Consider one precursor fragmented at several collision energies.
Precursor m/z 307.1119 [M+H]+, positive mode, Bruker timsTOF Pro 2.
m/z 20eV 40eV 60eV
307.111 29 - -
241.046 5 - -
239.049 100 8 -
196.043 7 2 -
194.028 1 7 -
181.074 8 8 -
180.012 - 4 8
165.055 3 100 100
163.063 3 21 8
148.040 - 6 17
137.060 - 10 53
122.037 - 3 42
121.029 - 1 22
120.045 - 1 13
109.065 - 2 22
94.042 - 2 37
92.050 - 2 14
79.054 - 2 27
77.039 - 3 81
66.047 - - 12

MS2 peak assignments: 239.049 C10H11N2O3S+; 137.060 C8H9O2+; 122.037 C7H6O2+; 121.029 C7H5O2+; 109.065 C7H9O+; 94.042 C6H6O+; 79.054 C6H7+; 77.039 C6H5+. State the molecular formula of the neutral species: C15H18N2O3S. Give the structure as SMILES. COc1ccc(-c2nnc(SC3CCCC3)o2)cc1OC. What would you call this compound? 2-(cyclopentylsulfanyl)-5-(3,4-dimethoxyphenyl)-1,3,4-oxadiazole.
